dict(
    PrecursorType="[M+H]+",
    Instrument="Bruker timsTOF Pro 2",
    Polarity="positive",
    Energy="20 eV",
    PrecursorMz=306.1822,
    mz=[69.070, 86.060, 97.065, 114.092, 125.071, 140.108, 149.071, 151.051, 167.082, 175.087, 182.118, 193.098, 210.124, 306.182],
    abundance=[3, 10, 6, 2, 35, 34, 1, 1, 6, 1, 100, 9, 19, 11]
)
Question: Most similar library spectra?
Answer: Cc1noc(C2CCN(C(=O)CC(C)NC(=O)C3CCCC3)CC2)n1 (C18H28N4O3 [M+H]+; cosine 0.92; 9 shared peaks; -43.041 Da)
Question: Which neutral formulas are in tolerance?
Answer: C13H24FN3O4 (-0.5 ppm), C15H28ClNO3 (-2.8 ppm), C16H23N3O3 (+3.2 ppm), C16H23F4N (-5.7 ppm), C10H24N7O2P (+6.6 ppm); 17 CHNOPSFCl formulas within 10 ppm
Question: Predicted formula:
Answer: C16H23N3O3
Question: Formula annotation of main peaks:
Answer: 210.124 C10H16N3O2+, 193.098 C10H13N2O2+, 182.118 C10H16NO2+, 167.082 C8H11N2O2+, 140.108 C8H14NO+, 125.071 C6H9N2O+, 97.065 C6H9O+, 86.060 C4H8NO+
Question: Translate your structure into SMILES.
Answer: COc1ccc(NC(=O)CC(C)NC(=O)C2CCCC2)cn1
